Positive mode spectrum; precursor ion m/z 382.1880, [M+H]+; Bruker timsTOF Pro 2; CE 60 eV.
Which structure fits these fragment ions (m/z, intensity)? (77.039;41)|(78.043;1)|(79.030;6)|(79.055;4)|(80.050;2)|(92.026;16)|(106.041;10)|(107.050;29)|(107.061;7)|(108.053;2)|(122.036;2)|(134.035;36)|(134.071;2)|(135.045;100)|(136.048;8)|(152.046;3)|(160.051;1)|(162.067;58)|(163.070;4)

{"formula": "C20H23N5O3", "name": "N-(2-cyclopropylpyrimidin-5-yl)-4-(4-methoxybenzoyl)piperazine-1-carboxamide", "smiles": "COc1ccc(C(=O)N2CCN(C(=O)Nc3cnc(C4CC4)nc3)CC2)cc1"}
